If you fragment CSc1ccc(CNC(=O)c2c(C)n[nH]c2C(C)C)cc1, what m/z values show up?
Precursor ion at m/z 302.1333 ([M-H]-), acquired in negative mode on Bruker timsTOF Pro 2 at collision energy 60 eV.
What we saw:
m/z: 81.0458 Int.: 16
m/z: 107.0611 Int.: 100
m/z: 108.0699 Int.: 17
m/z: 123.0925 Int.: 84
m/z: 136.0214 Int.: 49
Collision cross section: 184.3
